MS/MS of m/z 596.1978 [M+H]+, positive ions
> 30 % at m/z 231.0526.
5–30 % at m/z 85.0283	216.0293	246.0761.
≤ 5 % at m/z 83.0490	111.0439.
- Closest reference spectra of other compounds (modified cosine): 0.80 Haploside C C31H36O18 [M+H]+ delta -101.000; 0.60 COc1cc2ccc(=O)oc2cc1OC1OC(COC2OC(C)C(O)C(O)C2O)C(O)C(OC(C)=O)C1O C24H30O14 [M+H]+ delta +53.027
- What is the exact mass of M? 595.1901
- Formula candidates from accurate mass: C27H33NO14 (+0.7 ppm), C36H31ClFNO4 (-3.4 ppm), C18H32F3N7O10S (+3.7 ppm); 343 CHNOPSFCl formulas within 5 ppm
- Based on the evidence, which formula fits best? C27H33NO14
- Write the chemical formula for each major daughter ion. 246.0761 C13H12NO4+, 231.0526 C12H9NO4+, 85.0283 C4H5O2+, 83.0490 C5H7O+
- Structure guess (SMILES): COc1c2ccoc2nc2c(OC)c(OC3OC(C)C(O)C(OC4OC(CO)C(O)C(O)C4O)C3OC(C)=O)ccc12
- What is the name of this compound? Haplosidine
- Most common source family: Rutaceae
- Which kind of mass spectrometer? Orbitrap ID-X
- Which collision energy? NCE 60
